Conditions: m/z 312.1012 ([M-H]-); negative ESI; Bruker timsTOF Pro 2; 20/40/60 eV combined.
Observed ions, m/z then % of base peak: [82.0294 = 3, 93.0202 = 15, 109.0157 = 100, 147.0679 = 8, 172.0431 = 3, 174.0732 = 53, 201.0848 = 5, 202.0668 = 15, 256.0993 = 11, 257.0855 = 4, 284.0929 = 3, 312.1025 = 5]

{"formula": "C14H12FN7O", "smiles": "O=C(Nc1nnc[nH]1)c1nnn(-c2ccc(F)cc2)c1C1CC1", "name": "5-cyclopropyl-1-(4-fluorophenyl)-N-(4H-1,2,4-triazol-3-yl)-1H-1,2,3-triazole-4-carboxamide"}
